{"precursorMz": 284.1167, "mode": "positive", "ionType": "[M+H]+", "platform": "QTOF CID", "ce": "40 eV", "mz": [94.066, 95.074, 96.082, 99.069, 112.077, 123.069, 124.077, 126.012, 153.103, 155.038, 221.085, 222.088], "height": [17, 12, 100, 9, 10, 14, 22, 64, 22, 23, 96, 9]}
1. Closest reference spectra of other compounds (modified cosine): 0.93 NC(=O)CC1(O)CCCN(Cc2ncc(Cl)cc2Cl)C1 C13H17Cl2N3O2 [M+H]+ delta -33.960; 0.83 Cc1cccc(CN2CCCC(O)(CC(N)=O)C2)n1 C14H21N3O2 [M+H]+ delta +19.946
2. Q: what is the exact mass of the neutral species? 283.1088
3. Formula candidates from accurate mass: C13H18ClN3O2 (+2.4 ppm), C11H14F5N3 (-4.8 ppm), C11H22FNO2S2 (+6.4 ppm), C14H13N5O2 (+8.8 ppm); 22 CHNOPSFCl formulas within 10 ppm
4. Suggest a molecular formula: C13H18ClN3O2
5. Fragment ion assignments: 221.085 C12H14ClN2+, 155.038 C7H8ClN2+, 153.103 C8H13N2O+, 126.012 C6H5ClN+, 124.077 C7H10NO+, 96.082 C6H10N+, 95.074 C6H9N+, 94.066 C6H8N+
6. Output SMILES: NC(=O)CC1(O)CCCN(Cc2ncccc2Cl)C1
7. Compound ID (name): 2-{1-[(3-chloropyridin-2-yl)methyl]-3-hydroxypiperidin-3-yl}acetamide
